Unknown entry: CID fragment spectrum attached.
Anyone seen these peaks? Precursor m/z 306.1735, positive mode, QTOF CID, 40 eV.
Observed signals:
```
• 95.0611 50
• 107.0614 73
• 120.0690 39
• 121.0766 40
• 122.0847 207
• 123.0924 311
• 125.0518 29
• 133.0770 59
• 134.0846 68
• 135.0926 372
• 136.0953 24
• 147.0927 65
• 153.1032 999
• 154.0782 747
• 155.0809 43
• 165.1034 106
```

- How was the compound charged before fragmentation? [M+H]+
- Give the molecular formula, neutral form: C15H20FN5O
- Structure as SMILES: CCc1ncnc(NCC2CCOC2c2nccn2C)c1F
- Best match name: 6-ethyl-5-fluoro-N-{[(2R,3S)-2-(1-methyl-1H-imidazol-2-yl)oxolan-3-yl]methyl}pyrimidin-4-amine
